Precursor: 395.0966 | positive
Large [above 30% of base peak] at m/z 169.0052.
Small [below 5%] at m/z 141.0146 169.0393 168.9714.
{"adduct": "[M+H]+", "formula": "C19H17ClF2N2O3", "precursor_ion": "C19H18ClF2N2O3+", "fragments": "169.0052 C8H6ClO2+", "groups": "amide; methoxy; benzene ring; piperazine; aryl fluoride; aryl chloride", "smiles": "COc1ccc(Cl)cc1C(=O)N1CCN(C(=O)c2ccc(F)cc2F)CC1", "instrument": "Orbitrap ID-X", "collision_energy": "NCE 30%"}
